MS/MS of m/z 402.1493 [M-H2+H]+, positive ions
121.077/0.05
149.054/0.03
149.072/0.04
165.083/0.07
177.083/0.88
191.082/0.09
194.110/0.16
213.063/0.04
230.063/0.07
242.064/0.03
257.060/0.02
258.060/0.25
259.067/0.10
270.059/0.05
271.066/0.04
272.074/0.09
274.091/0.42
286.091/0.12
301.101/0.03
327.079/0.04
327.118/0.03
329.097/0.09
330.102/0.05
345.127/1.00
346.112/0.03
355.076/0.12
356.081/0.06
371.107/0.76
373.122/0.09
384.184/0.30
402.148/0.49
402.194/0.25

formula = C20H25N3O4S
fragments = 371.107 C19H19N2O4S+, 345.127 C18H21N2O3S+, 286.091 C16H16NO2S+, 274.091 C15H16NO2S+, 258.060 C14H12NO2S+
neutral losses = CH5N (methylamine) to 371.107
name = 1-{3-[6,7-dimethoxy-1-(thiophen-2-yl)-1,2,3,4-tetrahydroisoquinolin-2-yl]propanoyl}-3-methylurea
smiles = CNC(=O)NC(=O)CCN1CCc2cc(OC)c(OC)cc2C1c1cccs1
instrument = Bruker timsTOF Pro 2
collision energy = 20/40/60 eV combined
ccs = 195.1
